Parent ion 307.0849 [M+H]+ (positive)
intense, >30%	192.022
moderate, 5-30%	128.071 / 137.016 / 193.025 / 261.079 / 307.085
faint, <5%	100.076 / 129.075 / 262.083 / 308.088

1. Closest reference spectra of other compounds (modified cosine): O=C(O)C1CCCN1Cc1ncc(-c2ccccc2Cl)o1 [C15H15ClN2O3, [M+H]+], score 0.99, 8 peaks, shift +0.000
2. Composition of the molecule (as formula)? C15H15ClN2O3
3. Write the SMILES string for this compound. O=C(O)C1CCCN1Cc1ncc(-c2cccc(Cl)c2)o1
4. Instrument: Bruker timsTOF Pro 2
5. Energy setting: 20 eV
6. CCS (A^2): 174.0
